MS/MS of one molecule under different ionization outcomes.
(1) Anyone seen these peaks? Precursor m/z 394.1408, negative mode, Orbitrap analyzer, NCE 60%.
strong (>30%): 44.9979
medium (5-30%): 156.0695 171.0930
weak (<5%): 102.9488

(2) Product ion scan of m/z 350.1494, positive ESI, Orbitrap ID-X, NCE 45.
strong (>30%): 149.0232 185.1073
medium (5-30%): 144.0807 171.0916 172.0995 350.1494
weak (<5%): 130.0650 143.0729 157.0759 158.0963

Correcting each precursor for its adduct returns 349.1426 from 394.1408 as [M+HCOO]-; 349.1421 from 350.1494 as [M+H]+.
FORMULA	C20H19N3O3
FRAGMENTS	from the [M+HCOO]- precursor, 171.0930 C11H11N2-; 156.0695 C10H8N2-; 44.9979 CHO2-
SMILES	Cn1nccc1-c1ccc(CCNC(=O)c2ccc3c(c2)OCO3)cc1
NAME	N-{2-[4-(1-methyl-1H-pyrazol-5-yl)phenyl]ethyl}-2H-1,3-benzodioxole-5-carboxamide
